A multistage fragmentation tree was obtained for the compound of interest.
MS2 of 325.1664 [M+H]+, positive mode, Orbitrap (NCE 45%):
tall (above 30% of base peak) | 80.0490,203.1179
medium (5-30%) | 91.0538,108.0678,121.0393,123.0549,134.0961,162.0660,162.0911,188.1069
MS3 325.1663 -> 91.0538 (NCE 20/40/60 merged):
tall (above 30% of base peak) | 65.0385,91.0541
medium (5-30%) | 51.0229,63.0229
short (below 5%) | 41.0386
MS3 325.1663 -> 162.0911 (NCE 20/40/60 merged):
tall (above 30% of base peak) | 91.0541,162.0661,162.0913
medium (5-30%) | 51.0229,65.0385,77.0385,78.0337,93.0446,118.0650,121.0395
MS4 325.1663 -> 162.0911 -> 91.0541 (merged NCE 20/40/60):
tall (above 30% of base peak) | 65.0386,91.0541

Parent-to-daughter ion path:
C18H21N4O2+ -(C8H9N3O)-> C10H12NO+
1. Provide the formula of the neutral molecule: C18H20N4O2
2. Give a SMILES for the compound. CC(=NNC(=O)c1cccnc1)c1ccc(N2CCOCC2)cc1
